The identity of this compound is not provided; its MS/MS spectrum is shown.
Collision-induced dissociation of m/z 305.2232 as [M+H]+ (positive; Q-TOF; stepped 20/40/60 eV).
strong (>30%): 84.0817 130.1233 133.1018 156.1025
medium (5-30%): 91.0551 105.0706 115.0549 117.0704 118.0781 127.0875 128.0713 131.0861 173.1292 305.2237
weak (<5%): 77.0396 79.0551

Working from [M+H]+: M = 305.2232 - 1.0073 = 304.2159 Da.
10 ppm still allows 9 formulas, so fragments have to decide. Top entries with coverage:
C15H29FN2O3 -1.0 ppm, 33%
C18H28N2O2 +2.8 ppm, 83%
C15H32N2O2S -8.3 ppm, 33%
Of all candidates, C18H28N2O2 explains the product ions best (+2.8 ppm, RDBE 6).
Explained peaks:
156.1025 C8H14NO2+, loss of C10H15N
133.1018 C10H13+, loss of C8H16N2O2
130.1233 C7H16NO+, loss of C11H13NO
105.0706 C8H9+, loss of C10H20N2O2
84.0817 C5H10N+, loss of C13H19NO2; tetrahydropyridinium (piperidine type)
Final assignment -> N-[1-(3,5-dimethylphenyl)ethyl]-4-ethoxypiperidine-1-carboxamide, C18H28N2O2, CCOC1CCN(C(=O)NC(C)c2cc(C)cc(C)c2)CC1
